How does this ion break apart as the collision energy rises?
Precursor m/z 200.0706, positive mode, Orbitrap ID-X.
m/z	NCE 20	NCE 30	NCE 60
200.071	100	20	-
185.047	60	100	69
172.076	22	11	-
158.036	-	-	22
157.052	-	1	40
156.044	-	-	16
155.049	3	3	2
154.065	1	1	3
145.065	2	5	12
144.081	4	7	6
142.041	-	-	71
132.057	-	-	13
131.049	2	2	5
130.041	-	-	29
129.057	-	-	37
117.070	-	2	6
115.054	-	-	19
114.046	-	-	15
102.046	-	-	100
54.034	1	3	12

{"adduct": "[M+H-H2O]+", "fragments": "185.047 C11H7NO2+; 172.076 C11H10NO+; 157.052 C10H7NO+; 156.044 C10H6NO+; 142.041 C10H6O+; 129.057 C9H7N+", "formula": "C12H11NO3", "smiles": "c1(C(=O)O)c[nH]cc1-c1ccccc1OC"}
